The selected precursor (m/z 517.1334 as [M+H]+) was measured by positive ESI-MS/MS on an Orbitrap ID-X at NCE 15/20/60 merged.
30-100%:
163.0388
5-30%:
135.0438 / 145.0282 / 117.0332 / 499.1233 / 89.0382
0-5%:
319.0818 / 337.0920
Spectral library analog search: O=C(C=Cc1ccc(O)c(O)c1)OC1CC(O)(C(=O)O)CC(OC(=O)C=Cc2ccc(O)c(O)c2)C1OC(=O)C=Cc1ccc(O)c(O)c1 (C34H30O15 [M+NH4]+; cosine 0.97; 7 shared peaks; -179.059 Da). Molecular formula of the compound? C25H24O12. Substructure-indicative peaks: 163.0388 = caffeoyl acylium. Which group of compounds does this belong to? Organic oxygen compounds > Organooxygen compounds. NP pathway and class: Shikimates and Phenylpropanoids > Phenylpropanoids (C6-C3) > Cinnamic acids and derivatives. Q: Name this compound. 1,4-Dicaffeoylquinic acid. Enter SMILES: O=C(C=Cc1ccc(O)c(O)c1)OC1C(O)CC(OC(=O)C=Cc2ccc(O)c(O)c2)(C(=O)O)CC1O. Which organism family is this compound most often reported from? Asteraceae.
